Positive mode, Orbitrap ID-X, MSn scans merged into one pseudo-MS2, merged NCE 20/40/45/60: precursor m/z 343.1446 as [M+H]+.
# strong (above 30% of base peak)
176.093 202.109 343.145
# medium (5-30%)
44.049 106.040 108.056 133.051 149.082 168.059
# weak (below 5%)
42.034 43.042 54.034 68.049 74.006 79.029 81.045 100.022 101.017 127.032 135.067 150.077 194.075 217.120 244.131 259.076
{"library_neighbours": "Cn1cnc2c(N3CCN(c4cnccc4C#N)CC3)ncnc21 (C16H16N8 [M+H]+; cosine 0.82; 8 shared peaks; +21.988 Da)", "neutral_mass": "342.1375", "candidate_formulas": "C15H18N8S (-0.6 ppm), C11H20F6N2O3 (-1.4 ppm), C14H28ClFN2S2 (+2.0 ppm), C14H28ClO5P (+3.0 ppm); 35 CHNOPSFCl formulas within 5 ppm", "formula": "C15H18N8S", "fragments": "202.109 C10H12N5+; 176.093 C8H10N5+; 133.051 C6H5N4+", "groups": "piperazine; imidazole; pyrimidine", "smiles": "Cn1cnc2c(N3CCN(c4nc(C5CC5)ns4)CC3)ncnc21", "name": "6-[4-(3-cyclopropyl-1,2,4-thiadiazol-5-yl)piperazin-1-yl]-9-methyl-9H-purine"}
